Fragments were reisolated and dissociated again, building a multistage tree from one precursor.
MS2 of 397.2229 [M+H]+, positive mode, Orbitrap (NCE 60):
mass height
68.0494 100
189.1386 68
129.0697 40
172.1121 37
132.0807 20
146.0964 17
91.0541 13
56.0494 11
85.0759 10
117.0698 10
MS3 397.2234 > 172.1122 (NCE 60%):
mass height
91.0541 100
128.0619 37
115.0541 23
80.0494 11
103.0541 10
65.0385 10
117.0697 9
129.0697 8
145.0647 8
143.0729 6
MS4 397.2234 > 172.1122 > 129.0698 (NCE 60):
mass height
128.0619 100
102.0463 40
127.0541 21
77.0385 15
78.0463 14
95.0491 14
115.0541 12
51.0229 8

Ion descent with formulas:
C22H29N4O3+ -(C10H15N3O3)-> C12H14N+ -(C2H5N)-> C10H9+
{"formula": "C22H28N4O3", "smiles": "CC(C(=O)N1CCN(C(=O)c2ccco2)CC1)N1CC(N)C(c2ccccc2)C1"}
